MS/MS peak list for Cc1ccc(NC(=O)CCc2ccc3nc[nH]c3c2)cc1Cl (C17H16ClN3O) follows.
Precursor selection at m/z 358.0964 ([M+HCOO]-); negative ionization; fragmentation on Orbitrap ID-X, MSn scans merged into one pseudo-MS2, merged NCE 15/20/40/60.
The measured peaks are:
41.0029 / 0.04; 117.0453 / 0.03; 130.0530 / 0.13; 140.0265 / 0.68; 143.0607 / 0.06; 145.0764 / 0.05; 146.0604 / 0.04; 171.0556 / 0.12; 254.0603 / 0.04; 276.1129 / 0.03; 312.0894 / 1.00
